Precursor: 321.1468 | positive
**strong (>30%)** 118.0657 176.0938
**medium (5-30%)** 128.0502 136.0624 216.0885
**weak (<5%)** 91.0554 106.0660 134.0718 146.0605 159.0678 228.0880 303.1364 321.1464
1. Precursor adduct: [M+H]+
2. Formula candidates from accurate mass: C15H21N4O2P (-2.2 ppm), C17H16N6O (+3.0 ppm), C13H24N2O5S (-3.3 ppm), C17H24N2S2 (+4.5 ppm); 47 CHNOPSFCl formulas within 10 ppm
3. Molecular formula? C17H16N6O
4. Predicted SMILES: O=C1Nc2ccccc2CC1Nc1ncnc2c1ncn2C1CC1
5. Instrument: Bruker timsTOF Pro 2
6. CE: 40 eV
7. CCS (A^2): 175.9
